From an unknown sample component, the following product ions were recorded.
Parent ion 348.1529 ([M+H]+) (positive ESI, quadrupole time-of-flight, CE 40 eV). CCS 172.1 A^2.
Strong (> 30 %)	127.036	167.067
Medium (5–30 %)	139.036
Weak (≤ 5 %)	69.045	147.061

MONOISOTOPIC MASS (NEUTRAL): 347.1445. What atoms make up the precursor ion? C18H20F2N3O2+. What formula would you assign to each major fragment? 167.067 C10H9F2+, 139.036 C8H5F2+, 127.036 C7H5F2+. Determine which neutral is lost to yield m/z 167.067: C8H11N3O2. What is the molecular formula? C18H19F2N3O2. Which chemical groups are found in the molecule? amide; alcohol; benzene ring; pyrazole; aryl fluoride. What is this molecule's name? 1-(2,6-difluorophenyl)-N-[(1S,2R,3R)-3-hydroxy-2-(1H-pyrazol-1-yl)cyclobutyl]cyclobutane-1-carboxamide. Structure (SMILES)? O=C(NC1CC(O)C1n1cccn1)C1(c2c(F)cccc2F)CCC1.
